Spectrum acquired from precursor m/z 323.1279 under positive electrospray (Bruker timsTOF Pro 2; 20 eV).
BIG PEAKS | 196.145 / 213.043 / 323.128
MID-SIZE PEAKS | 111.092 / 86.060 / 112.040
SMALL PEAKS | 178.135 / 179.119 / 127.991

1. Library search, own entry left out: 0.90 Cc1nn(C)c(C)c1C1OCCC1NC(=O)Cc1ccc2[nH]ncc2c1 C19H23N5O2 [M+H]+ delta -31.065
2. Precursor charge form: [M+H]+
3. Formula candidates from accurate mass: C10H22ClF3N4S (+0.1 ppm), C15H19ClN4O2 (+3.0 ppm), C10H19FN6O3S (-5.3 ppm), C12H22F4O3S (-6.1 ppm); 58 CHNOPSFCl formulas within 10 ppm
4. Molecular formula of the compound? C15H19ClN4O2
5. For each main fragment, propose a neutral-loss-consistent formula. 213.043 C9H10ClN2O2+, 196.145 C10H18N3O+, 179.119 C10H15N2O+, 178.135 C10H16N3+, 127.991 C5H3ClNO+, 112.040 C5H6NO2+, 111.092 C6H11N2+, 86.060 C4H8NO+
6. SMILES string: c1(C)c(C2OCCC2NC(=O)c2cc(Cl)c[nH]2)c(C)nn1C
7. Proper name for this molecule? 4-chloro-N-[(2R,3S)-2-(1,3,5-trimethyl-1H-pyrazol-4-yl)oxolan-3-yl]-1H-pyrrole-2-carboxamide
